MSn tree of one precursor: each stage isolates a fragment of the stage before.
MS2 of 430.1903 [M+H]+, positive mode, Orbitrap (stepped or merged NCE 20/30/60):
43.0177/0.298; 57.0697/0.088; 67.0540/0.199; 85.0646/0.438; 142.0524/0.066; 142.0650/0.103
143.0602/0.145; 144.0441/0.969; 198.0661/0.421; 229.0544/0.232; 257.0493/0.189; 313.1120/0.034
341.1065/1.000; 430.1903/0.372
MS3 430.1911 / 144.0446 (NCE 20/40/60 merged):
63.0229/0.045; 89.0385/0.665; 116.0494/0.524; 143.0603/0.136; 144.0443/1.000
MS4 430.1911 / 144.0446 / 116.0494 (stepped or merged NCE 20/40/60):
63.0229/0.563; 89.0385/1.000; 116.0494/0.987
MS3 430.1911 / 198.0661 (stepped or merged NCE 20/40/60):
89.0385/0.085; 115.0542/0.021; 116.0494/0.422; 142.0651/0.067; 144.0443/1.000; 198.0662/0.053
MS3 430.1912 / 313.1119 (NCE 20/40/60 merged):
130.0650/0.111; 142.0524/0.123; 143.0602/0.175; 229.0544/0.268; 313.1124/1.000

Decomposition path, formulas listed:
C21H28N5O3S+, minus C5H11NO2 gives C16H17N4OS+
Suggest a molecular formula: C21H27N5O3S
Putative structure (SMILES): COCCCNC(=O)CSc1nnc(-c2c[nH]c3ccccc23)n1CC1CCCO1
